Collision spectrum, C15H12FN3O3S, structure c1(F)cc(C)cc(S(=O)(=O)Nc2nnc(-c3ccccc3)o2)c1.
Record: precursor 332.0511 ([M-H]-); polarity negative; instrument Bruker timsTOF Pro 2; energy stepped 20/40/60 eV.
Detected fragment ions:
89.040 10
103.968 5
109.047 56
125.041 5
149.052 11
159.044 8
173.008 94
213.014 91
332.052 100
Collision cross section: 176.0
